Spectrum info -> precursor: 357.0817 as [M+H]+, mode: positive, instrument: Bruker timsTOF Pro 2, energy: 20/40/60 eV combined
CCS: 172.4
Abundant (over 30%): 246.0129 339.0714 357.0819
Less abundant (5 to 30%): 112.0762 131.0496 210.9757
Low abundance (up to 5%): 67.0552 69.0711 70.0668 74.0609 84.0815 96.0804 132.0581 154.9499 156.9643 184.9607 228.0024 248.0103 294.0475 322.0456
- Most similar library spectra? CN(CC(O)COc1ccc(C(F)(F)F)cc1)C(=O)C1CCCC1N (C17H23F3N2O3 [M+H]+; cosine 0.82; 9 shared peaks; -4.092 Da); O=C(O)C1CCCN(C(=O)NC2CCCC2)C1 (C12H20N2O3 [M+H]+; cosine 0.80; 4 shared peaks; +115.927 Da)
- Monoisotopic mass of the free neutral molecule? 356.0736
- What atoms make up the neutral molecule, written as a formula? C15H21BrN2O3
- Label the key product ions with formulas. 339.0714 C15H20BrN2O2+, 246.0129 C9H13BrNO2+, 210.9757 C9H8BrO+, 132.0581 C9H8O+, 131.0496 C9H7O+, 112.0762 C6H10NO+, 84.0815 C5H10N+, 69.0711 C5H9+
- Note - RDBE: 6
- Which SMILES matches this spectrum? NC1CCCC1C(=O)NCC(O)COc1ccccc1Br
